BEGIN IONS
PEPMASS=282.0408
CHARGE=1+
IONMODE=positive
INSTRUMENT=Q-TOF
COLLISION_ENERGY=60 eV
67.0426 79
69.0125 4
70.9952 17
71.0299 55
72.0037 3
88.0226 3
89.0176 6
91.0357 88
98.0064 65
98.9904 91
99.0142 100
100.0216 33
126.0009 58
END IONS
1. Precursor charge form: [M+H]+
2. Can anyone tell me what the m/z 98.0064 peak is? C4H4NS+
3. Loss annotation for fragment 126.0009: C5H7F3O2
4. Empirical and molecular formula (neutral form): C10H10F3NO3S
5. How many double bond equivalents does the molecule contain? 5
6. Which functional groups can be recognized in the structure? carboxylic acid, amide, thiophene, trifluoromethyl
7. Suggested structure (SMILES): CC(CC(=O)Nc1cc(C(=O)O)cs1)C(F)(F)F
8. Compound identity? 5-(4,4,4-trifluoro-3-methylbutanamido)thiophene-3-carboxylic acid
